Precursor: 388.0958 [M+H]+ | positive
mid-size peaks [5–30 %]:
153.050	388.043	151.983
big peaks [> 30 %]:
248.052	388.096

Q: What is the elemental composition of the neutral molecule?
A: C16H19F2N3O2S2
Q: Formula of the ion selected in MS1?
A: C16H20F2N3O2S2+
Q: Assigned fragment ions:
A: 153.050 C9H7F2+
Q: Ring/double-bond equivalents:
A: 8
Q: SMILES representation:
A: Cc1nc(S(=O)(=O)N2CCSC(c3cc(F)ccc3F)CC2)cn1C
Q: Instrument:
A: Orbitrap ID-X
Q: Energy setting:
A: NCE 20%
